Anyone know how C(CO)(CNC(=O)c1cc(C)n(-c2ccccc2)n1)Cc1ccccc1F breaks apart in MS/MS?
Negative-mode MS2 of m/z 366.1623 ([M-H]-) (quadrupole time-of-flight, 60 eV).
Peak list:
75.024 | 4 C6H3- / 95.030 | 15 C6H4F- / 103.054 | 2 C8H7- / 116.051 | 100
